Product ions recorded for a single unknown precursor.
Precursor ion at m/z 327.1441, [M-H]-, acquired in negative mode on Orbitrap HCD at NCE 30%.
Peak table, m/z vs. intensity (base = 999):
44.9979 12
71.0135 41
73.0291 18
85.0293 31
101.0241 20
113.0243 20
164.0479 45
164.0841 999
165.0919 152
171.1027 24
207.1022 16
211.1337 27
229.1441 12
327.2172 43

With [M-H]- as the ion type, we get M = 327.1441 + 1.0073 = 328.1514.
Formula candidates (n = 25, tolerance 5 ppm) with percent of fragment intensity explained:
C10H25N4O6P +0.6 ppm, 89%
C17H25FO3S +1.6 ppm, 99%
C10H17FN10O2 -1.9 ppm, 88%
C9H21FN6O6 +2.2 ppm, 99%
C16H24O7 -2.5 ppm, 100%
Result: C16H24O7 (-2.5 ppm, RDBE 5). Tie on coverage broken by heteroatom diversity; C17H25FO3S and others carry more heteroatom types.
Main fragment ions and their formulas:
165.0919 C10H13O2-, loss of an anhydrohexose (C6H10O5)
164.0841 C10H12O2-, loss of C6H11O5
164.0479 C9H8O3-, loss of C7H15O4
85.0293 C4H5O2-, loss of C12H18O5
71.0135 C3H3O2-, loss of C13H20O5
Parts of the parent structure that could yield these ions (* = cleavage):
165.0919 *Oc1cc(C(C)C)c(O)cc1C
164.0841 *Oc1cc(C(C)C)c(O)cc1C
71.0135 *C(O)C(*)CO
Natural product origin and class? Terpenoids > Monoterpenoids
Identified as Zataroside B (C16H24O7); SMILES: Cc1cc(O)c(C(C)C)cc1OC1OC(CO)C(O)C(O)C1O
